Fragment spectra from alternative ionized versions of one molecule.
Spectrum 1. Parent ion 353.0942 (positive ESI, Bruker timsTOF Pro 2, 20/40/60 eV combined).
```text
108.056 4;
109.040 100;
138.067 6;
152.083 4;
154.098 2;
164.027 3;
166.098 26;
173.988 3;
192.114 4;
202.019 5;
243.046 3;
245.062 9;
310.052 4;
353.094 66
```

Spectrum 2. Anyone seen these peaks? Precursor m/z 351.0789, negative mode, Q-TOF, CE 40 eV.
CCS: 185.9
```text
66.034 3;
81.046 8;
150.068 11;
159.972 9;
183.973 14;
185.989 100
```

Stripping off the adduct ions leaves 352.0869 from 353.0942 as [M+H]+; 352.0862 from 351.0789 as [M-H]-.
Molecular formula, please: C16H18Cl2N4O
Which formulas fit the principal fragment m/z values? from the [M-H]- precursor, 185.989 C8H6Cl2N-; 183.973 C8H4Cl2N-; 159.972 C6H4Cl2N-; 150.068 C7H8N3O-; 81.046 C4H5N2-
Identify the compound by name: 1-(3,4-dichlorophenyl)-4-(3-methyl-1H-pyrazole-5-carbonyl)-1,4-diazepane
Elucidated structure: O=C(c1cc(C)[nH]n1)N1CCCN(c2ccc(Cl)c(Cl)c2)CC1
